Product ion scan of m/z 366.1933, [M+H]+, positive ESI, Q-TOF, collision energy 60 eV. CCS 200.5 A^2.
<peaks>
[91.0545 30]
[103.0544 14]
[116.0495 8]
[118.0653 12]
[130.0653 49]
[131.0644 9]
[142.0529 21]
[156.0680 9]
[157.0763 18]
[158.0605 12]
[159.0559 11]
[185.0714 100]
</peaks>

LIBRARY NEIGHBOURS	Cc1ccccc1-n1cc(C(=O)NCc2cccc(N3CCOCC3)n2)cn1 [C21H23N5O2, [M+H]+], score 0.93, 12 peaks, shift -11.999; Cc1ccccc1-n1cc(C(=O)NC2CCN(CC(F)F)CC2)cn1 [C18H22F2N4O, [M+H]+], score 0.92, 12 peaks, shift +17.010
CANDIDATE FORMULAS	C14H29Cl2N7 (-0.3 ppm), C12H25ClFN9O (+1.5 ppm), C18H28N3O3P (-2.2 ppm), C20H23N5O2 (+2.3 ppm), C16H28FNO7 (+2.9 ppm); 40 CHNOPSFCl formulas within 10 ppm
FORMULA	C20H23N5O2
PRECURSOR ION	C20H24N5O2+
RDBE	12
SMILES	Cc1cc(CN2CCN(C(=O)c3cnn(-c4ccccc4C)c3)CC2)no1
